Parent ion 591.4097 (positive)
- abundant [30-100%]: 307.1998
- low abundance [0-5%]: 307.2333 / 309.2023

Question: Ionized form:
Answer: [2M+Na]+
Question: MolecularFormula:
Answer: C15H28N2O3
Question: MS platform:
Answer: Bruker timsTOF Pro 2
Question: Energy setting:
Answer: 20 eV
Question: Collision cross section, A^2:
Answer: 243.0
